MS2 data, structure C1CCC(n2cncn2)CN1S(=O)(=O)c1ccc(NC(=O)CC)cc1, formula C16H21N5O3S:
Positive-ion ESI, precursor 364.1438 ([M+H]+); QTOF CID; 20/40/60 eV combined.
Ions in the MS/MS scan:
dominant: 108.045 148.076 [C9H10NO+] 212.038 [C9H10NO3S+] 295.111 [C14H19N2O3S+] 364.144 [C16H22N5O3S+] | intermediate: 65.039 [C5H5+] 82.065 [C5H8N+] 84.081 [C5H10N+] 92.050 [C6H6N+] 93.034 94.066 [C6H8N+] 156.012 [C6H6NO2S+] 241.065 [C10H13N2O3S+] 297.110 | minor: 120.081 [C8H10N+] 214.036
CCS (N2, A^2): 177.8
